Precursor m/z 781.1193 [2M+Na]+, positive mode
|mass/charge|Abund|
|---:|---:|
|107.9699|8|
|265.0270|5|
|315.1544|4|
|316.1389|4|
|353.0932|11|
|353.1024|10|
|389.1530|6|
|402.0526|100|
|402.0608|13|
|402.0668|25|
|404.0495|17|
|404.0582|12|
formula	C15H19ClFNO5S
precursor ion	C30H38Cl2F2N2NaO10S2+
smiles	CC(C)(C(=O)O)C1(O)CCN(S(=O)(=O)c2cc(F)cc(Cl)c2)CC1
instrument	Bruker timsTOF Pro 2
collision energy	20/40/60 eV combined
